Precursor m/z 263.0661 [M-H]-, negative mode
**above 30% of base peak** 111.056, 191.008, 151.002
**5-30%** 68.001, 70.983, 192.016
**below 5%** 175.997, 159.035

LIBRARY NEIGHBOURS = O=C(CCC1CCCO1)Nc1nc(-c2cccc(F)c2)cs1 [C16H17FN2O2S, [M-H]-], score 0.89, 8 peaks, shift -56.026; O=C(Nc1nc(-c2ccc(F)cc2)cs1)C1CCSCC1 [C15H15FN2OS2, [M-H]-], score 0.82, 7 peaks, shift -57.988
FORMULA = C13H13FN2OS
FRAGMENTS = 192.016 C9H5FN2S-; 191.008 C9H4FN2S-; 175.997 C9H3FNS-
GROUPS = amide; benzene ring; thiazole; aryl fluoride
SMILES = CC(C)C(=O)Nc1nc(-c2ccc(F)cc2)cs1
NAME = N-[4-(4-fluorophenyl)-1,3-thiazol-2-yl]-2-methylpropanamide
INSTRUMENT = Bruker timsTOF Pro 2
COLLISION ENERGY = 60 eV
CCS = 161.6
